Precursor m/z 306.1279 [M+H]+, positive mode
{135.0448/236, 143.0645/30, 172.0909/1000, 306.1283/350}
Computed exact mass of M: 305.1198
Possible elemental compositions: C7H21ClFN7OS (+1.8 ppm), C10H14F3N7O (-1.9 ppm), C15H19N3O2S (+2.7 ppm), C9H22Cl2FN5O (+6.8 ppm), C7H18ClF2N7O2 (+9.1 ppm); 40 CHNOPSFCl formulas within 10 ppm
From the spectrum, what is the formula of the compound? C15H19N3O2S
Identify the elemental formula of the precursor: C15H20N3O2S+
Major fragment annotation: 172.0909 C7H14N3S+, 143.0645 C6H11N2S+, 135.0448 C8H7O2+
Neutral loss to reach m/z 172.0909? C8H6O2
What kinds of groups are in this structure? amide; phenol; benzene ring
Title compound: N-[(5-tert-butyl-1,3,4-thiadiazol-2-yl)methyl]-2-hydroxy-3-methylbenzamide
What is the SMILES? Cc1cccc(C(=O)NCc2nnc(C(C)(C)C)s2)c1O
MS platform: Bruker timsTOF Pro 2
CE: 20 eV
CCS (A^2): 176.0
